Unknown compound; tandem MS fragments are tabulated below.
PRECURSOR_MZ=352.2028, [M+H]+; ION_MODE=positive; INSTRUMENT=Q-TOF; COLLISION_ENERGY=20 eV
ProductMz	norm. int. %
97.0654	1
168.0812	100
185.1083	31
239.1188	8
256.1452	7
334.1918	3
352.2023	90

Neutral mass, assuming [M+H]+: 352.2028 - 1.0073 = 351.1955 Da.
Note: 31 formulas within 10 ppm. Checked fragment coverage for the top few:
C21H25N3O2 +2.4 ppm, 100%
C11H26FN9OS -2.8 ppm, 93%
C11H23F2N9O2 +3.5 ppm, 100%
C14H22FN9O +6.8 ppm, 100%
C19H24F3N3 +9.4 ppm, 92%
Rather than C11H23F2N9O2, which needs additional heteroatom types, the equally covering C21H25N3O2 is selected (+2.4 ppm, RDBE 11).
Consistent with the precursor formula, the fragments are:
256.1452 C15H18N3O+, loss of C6H8O
239.1188 C15H15N2O+, loss of C6H11NO
185.1083 C12H13N2+, loss of C9H13NO2
168.0812 C12H10N+, loss of C9H16N2O2
Candidate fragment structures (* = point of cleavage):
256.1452 *NCCC(=O)NC(c1ccccc1)c1ccccn1
239.1188 *CCC(=O)NC(c1ccccc1)c1ccccn1
185.1083 *NC(c1ccccc1)c1ccccn1
168.0812 *C(c1ccccc1)c1ccccn1
It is 3-(cyclopentylformamido)-N-[phenyl(pyridin-2-yl)methyl]propanamide, C21H25N3O2; SMILES string O=C(CCNC(=O)C1CCCC1)NC(c1ccccc1)c1ccccn1.
